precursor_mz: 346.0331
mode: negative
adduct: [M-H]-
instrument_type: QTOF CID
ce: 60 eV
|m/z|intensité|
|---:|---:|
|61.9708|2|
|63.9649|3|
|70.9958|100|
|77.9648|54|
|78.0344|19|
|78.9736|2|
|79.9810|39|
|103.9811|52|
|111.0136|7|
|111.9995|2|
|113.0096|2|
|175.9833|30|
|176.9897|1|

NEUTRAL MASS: 347.0398
PRECURSOR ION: C15H12N3O3S2-
FRAGMENTS: 175.9833 C5H6NO2S2-; 79.9810 H2NO2S-; 77.9648 NO2S-
FORMULA: C15H13N3O3S2
RDBE: 11
GROUPS: amide; sulfonamide; benzene ring; pyridine; thiophene
SMILES: c12ccc(NC(=O)c3sc(S(N)(=O)=O)cc3C)cc1cccn2
NAME: 3-methyl-N-(quinolin-6-yl)-5-sulfamoylthiophene-2-carboxamide
